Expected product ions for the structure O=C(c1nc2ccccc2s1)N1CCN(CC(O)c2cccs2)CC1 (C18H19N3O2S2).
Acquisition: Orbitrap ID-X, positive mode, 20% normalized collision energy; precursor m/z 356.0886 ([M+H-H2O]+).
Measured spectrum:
s (> 30 %): 356.0879 [C18H18N3OS2+]
m (5–30 %): 205.0425 [C10H9N2OS+] 213.1163
w (≤ 5 %): 112.1114 231.0582 [C12H11N2OS+] 258.0695 [C13H12N3OS+] 259.0772 [C13H13N3OS+] 313.0453 [C16H13N2OS2+]
